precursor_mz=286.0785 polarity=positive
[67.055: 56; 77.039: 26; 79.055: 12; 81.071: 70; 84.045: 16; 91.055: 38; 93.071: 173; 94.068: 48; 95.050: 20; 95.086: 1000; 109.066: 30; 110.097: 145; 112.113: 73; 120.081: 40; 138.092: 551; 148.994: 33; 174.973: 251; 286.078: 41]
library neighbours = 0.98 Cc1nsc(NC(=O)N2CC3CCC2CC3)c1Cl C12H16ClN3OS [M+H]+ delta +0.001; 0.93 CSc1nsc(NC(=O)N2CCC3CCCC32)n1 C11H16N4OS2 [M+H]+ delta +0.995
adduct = [M+H]+
formula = C12H16ClN3OS
fragments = 174.973 C5H4ClN2OS+, 138.092 C8H12NO+, 112.113 C7H14N+, 110.097 C7H12N+, 95.086 C7H11+, 93.071 C7H9+, 81.071 C6H9+, 67.055 C5H7+
groups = urea, pyrrolidine, aryl chloride
smiles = C1C2CCCC(C2)N1C(=O)Nc1snc(C)c1Cl
instrument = Bruker timsTOF Pro 2
collision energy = 40 eV
